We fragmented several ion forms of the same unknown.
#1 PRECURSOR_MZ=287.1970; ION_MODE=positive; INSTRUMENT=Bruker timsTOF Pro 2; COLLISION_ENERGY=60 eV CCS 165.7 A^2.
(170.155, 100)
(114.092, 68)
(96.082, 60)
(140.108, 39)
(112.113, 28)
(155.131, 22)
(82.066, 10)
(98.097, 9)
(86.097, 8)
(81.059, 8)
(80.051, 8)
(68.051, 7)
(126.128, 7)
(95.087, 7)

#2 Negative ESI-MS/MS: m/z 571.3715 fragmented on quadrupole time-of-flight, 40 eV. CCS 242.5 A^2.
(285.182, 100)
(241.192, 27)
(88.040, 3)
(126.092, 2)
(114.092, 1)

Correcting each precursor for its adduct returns 286.1897 from 287.1970 as [M+H]+; 286.1894 from 571.3715 as [2M-H]-.
Question: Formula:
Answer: C14H26N2O4
Question: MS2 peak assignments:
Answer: from the [2M-H]- precursor, 285.182 C14H25N2O4-, 241.192 C13H25N2O2-, 88.040 C3H6NO2-
Question: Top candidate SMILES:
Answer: OC(=O)CN(C)C(=O)C(C(C)C)N1CC(C)OC(C)C1
Question: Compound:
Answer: 2-[2-(2,6-dimethylmorpholin-4-yl)-N,3-dimethylbutanamido]acetic acid
